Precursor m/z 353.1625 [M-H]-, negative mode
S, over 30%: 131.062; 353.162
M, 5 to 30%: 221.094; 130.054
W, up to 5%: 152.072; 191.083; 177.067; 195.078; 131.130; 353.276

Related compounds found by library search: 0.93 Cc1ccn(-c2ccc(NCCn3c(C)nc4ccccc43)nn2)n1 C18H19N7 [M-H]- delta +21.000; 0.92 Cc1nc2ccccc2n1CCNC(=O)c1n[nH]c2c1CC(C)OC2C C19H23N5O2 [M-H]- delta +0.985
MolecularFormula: C19H22N4O3
Exercise: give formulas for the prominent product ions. 221.094 C11H13N2O3-, 131.062 C8H7N2-, 130.054 C8H6N2-
Sum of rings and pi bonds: 11
Groups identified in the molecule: ester; amide; methoxy; benzene ring; imidazole
Canonical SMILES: O=C(OC)c1c(C)[nH]c(C(=O)NCCn2c(C)nc3ccccc32)c1C
MS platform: Bruker timsTOF Pro 2
CE: 20/40/60 eV combined
CCS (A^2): 194.4
